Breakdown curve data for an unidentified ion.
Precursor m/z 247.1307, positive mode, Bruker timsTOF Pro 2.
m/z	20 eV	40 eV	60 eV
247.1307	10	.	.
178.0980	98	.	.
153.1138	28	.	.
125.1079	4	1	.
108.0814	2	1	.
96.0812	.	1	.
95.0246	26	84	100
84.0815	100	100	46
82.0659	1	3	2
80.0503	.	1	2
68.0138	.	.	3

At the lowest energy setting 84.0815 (C5H10N+) is the base peak; at the highest, 95.0246 (C4H3N2O+) is.
Question: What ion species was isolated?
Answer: [M+H]+
Question: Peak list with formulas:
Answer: 178.0980 C9H12N3O+, 153.1138 C7H13N4+, 95.0246 C4H3N2O+, 84.0815 C5H10N+
Question: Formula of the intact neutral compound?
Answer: C11H14N6O
Question: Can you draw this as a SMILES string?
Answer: O=C(c1cn[nH]c1)N1CCCC(n2ccnn2)C1
